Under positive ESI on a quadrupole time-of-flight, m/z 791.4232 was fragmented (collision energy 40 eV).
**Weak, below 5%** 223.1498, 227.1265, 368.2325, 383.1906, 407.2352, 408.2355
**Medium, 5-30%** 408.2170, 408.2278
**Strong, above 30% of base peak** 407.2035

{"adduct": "[2M+Na]+", "formula": "C21H28N4O3", "smiles": "COCCn1nc(C)c(NC(=O)C2CCCN(C(=O)c3ccccc3)C2)c1C"}
